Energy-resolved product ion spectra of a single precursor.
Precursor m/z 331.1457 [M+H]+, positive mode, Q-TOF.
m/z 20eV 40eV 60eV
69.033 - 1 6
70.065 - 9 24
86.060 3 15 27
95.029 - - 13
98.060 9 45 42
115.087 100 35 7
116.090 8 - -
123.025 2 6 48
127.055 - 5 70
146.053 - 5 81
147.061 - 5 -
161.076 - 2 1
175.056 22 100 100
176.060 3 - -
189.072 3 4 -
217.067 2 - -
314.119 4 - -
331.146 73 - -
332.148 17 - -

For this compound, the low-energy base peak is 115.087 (C5H11N2O+) and the high-energy base peak is 175.056 (C11H8FO+).
Question: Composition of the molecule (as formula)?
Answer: C18H19FN2O3
Question: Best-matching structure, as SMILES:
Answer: NC(=O)C1CCN(C(=O)CCc2ccc(-c3ccccc3F)o2)C1
